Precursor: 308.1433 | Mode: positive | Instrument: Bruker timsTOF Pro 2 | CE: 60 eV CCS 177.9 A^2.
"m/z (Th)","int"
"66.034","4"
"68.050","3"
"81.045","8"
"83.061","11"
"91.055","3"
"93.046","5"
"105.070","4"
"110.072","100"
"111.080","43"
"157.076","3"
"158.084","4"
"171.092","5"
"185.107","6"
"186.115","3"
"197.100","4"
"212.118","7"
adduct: [M+H]+
fragments: 110.072 C5H8N3+, 105.070 C8H9+, 93.046 C5H5N2+, 83.061 C4H7N2+, 81.045 C4H5N2+
formula: C15H21N3O2S
groups: aniline nitrogen; sulfonamide; benzene ring; pyrazole
smiles: c1(C)cc(NS(=O)(=O)c2ccc(CC)c(CC)c2)nn1C
